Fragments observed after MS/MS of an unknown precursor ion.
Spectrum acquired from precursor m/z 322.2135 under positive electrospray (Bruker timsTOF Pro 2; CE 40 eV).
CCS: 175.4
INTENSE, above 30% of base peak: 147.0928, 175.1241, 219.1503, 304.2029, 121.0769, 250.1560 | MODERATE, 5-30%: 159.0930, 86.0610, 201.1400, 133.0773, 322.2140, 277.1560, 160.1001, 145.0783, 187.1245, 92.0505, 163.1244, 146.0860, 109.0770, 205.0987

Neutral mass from [M+H]+: 322.2135 - 1.0073 = 321.2062 Da.
Formula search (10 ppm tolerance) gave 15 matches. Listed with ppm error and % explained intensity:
C17H27N3O3 +3.1 ppm, 100%
C15H24FN7 -4.7 ppm, 77%
C10H24FN9O2 +7.9 ppm, 64%
Annotation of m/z 304.2029 as C17H26N3O2+ requires C17H27N3O3; C15H24FN7 cannot supply it.
Going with C17H27N3O3 here - most fragments fit it, +3.1 ppm off, RDBE 6.
Sub-formulas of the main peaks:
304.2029 C17H26N3O2+, loss of water (H2O)
250.1560 C13H20N3O2+, loss of C4H8O
219.1503 C13H19N2O+, loss of C4H9NO2
175.1241 C11H15N2+, loss of C6H13NO3
159.0930 C10H11N2+, loss of C7H17NO3
147.0928 C9H11N2+, loss of C8H17NO3
121.0769 C7H9N2+, loss of C10H19NO3
Our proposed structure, C(OCC(=O)N(C)C)C1CN(c2cc(C)ccn2)CC(C)(C)O1, matches the formula C17H27N3O3.
